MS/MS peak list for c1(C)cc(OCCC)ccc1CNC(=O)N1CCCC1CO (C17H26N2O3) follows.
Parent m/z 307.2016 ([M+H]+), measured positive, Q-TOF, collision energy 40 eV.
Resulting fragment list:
**Tall (>30%)** 128.071 [C6H10NO2+], 121.065 [C8H9O+]
**Medium (5-30%)** 163.112 [C11H15O+], 102.092 [C5H12NO+], 85.065 [C5H9O+], 84.081 [C5H10N+]
**Short (<5%)** 77.038 [C6H5+]
CCS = 185.7
